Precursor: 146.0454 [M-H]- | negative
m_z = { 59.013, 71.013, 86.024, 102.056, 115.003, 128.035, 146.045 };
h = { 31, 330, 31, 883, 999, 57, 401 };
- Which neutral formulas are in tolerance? C5H9NO4 (-3.3 ppm)
- Composition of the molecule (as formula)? C5H9NO4
- Structural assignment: CNC(CC(=O)O)C(=O)O
- Common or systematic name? N-methyl-D-aspartic acid
- MS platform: Orbitrap ID-X
- Collision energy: NCE 20
